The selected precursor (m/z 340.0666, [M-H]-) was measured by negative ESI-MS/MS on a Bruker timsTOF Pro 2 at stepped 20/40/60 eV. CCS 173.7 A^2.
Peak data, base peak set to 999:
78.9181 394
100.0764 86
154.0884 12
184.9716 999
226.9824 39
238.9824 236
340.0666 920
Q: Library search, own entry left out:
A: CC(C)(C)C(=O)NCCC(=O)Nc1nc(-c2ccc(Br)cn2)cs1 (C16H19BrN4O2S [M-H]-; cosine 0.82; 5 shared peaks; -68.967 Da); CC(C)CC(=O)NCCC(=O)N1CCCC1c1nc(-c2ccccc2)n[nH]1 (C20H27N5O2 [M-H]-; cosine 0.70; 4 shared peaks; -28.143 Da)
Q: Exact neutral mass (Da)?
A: 341.0739
Q: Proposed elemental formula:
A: C14H20BrN3O2
Q: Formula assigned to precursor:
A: C14H19BrN3O2-
Q: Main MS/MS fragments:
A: 238.9824 C9H8BrN2O-; 184.9716 C6H6BrN2-; 78.9181 Br-
Q: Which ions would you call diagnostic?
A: 78.9181 = bromide
Q: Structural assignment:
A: Cc1nc(NC(=O)CCNC(=O)C(C)(C)C)ccc1Br
